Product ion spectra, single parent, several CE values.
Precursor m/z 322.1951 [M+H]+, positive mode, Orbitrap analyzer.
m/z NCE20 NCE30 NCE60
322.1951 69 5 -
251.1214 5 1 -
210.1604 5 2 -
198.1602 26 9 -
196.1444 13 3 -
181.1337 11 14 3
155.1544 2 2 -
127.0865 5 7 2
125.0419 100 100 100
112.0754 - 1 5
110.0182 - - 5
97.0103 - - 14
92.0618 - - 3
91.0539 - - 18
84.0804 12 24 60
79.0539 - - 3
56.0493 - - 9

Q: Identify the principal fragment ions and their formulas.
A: 198.1602 C10H20N3O+; 196.1444 C10H18N3O+; 181.1337 C10H17N2O+; 125.0419 C7H9S+; 97.0103 C5H5S+; 91.0539 C7H7+; 84.0804 C5H10N+
Q: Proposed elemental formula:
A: C17H27N3OS
Q: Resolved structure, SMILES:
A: C(C)c1ccc(CNC(=O)N2CCCC(N3CCCC3)C2)s1
